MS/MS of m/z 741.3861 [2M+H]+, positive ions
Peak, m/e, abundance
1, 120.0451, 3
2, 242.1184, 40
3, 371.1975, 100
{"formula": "C21H26N2O4", "smiles": "O=C(CC1=CCCCC1)Nc1ccc(C(=O)N2CCC(C(=O)O)CC2)cc1", "instrument": "Bruker timsTOF Pro 2", "collision_energy": "20/40/60 eV combined", "ccs": "273.5"}
